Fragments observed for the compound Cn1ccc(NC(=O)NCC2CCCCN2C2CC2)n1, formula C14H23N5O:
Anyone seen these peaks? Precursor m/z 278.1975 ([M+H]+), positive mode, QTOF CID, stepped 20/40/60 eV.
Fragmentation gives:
strong (>30%): 124.0513 [C5H6N3O+] 138.1285 [C9H16N+] 155.1547 [C9H19N2+] 278.1978 [C14H24N5O+]
medium (5-30%): 79.0555 [C6H7+] 81.0711 [C6H9+] 84.0818 [C5H10N+] 96.0565 [C4H6N3+] 96.0816 [C6H10N+] 98.0721 [C4H8N3+] 98.0974 [C6H12N+] 181.1343 [C10H17N2O+]
weak (<5%): 110.0975 [C7H12N+] 139.0883 [C7H11N2O+]
Collision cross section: 166.7
